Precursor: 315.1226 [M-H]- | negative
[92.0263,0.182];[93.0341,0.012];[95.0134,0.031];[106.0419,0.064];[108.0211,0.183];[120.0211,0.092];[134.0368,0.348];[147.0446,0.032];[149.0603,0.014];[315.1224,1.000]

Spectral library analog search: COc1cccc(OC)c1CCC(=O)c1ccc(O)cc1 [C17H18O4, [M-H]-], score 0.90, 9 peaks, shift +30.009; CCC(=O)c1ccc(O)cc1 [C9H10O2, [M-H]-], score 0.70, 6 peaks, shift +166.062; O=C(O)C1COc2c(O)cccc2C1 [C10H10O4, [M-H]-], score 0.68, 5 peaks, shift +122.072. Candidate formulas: C13H21ClN4O3 (-1.1 ppm), C8H22Cl2N8O (+1.6 ppm), C9H19F3N6OS (+1.8 ppm), C18H20O5 (-3.8 ppm), C13H24Cl2F2N2 (+4.5 ppm); 24 CHNOPSFCl formulas within 5 ppm. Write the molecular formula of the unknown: C18H20O5. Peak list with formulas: 134.0368 C8H6O2-; 120.0211 C7H4O2-; 92.0263 C6H4O-. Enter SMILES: COc1cc(OC)c(CCC(=O)c2ccc(O)cc2)c(OC)c1. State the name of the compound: Loureirin B. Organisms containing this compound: Garcinia dulcis. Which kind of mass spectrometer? Orbitrap ID-X. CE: merged NCE 20/45/60.
